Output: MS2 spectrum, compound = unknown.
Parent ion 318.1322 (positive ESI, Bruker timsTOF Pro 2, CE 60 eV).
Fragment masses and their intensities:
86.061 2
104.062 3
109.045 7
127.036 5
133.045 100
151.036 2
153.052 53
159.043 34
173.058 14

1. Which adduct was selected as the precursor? [M+H]+
2. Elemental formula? C15H18F3NO3
3. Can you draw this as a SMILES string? CC(CC(=O)N(C)CCC(=O)O)c1cccc(C(F)(F)F)c1
